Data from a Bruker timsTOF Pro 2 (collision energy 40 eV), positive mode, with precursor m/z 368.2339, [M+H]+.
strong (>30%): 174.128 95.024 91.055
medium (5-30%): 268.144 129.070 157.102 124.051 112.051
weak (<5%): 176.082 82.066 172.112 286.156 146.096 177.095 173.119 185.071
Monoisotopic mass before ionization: 367.2260. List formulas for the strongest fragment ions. 268.144 C16H18N3O+, 176.082 C9H10N3O+, 174.128 C12H16N+, 157.102 C12H13+, 129.070 C10H9+, 124.051 C5H6N3O+, 95.024 C4H3N2O+, 91.055 C7H7+. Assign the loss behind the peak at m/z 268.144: C6H12O. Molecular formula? C22H29N3O2. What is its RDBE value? 10. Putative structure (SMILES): O=C(c1ccn(C2CCCCC2)n1)N1CCCC(CO)(c2ccccc2)C1. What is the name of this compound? [1-(1-cyclohexyl-1H-pyrazole-3-carbonyl)-3-phenylpiperidin-3-yl]methanol.
